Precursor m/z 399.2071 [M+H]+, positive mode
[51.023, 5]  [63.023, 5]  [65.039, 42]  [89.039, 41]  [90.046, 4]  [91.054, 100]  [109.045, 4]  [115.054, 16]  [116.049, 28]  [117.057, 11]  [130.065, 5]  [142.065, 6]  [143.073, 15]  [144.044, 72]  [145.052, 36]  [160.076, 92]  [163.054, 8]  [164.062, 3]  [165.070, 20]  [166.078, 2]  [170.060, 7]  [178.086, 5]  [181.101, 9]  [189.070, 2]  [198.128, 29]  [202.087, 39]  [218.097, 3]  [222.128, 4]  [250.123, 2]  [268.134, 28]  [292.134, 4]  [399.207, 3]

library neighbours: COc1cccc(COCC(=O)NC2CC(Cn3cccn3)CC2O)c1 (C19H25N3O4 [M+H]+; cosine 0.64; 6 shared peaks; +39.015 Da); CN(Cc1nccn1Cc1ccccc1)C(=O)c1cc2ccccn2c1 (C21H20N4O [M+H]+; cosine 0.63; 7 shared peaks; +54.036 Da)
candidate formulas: C20H31ClF4O (-0.3 ppm), C26H26N2O2 (+1.0 ppm), C16H32F2N4OS2 (+3.2 ppm); 42 CHNOPSFCl formulas within 5 ppm
formula: C26H26N2O2
precursor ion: C26H27N2O2+
smiles: COC(=O)C(Cc1c[nH]c2ccccc12)N(Cc1ccccc1)Cc1ccccc1
name: TRPM8 antagonist 2
instrument: Orbitrap ID-X, MSn scans merged into one pseudo-MS2
collision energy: merged NCE 20/30/40/60
